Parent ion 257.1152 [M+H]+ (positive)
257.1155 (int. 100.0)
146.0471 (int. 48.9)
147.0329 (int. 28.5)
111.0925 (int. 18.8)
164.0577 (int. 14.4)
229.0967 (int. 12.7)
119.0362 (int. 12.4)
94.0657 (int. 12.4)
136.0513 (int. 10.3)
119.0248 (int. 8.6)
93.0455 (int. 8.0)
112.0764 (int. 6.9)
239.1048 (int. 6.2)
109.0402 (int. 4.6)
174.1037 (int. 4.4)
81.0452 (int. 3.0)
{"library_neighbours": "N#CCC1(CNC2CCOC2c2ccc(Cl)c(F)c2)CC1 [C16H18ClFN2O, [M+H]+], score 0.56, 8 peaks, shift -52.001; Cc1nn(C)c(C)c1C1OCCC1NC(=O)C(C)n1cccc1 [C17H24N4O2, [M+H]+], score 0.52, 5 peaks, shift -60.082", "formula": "C12H12N6O", "smiles": "C(#N)C1CCC(NC(=O)c2ccc3[nH]nnc3n2)C1", "instrument": "Bruker timsTOF Pro 2", "collision_energy": "20 eV", "ccs": "159.8"}
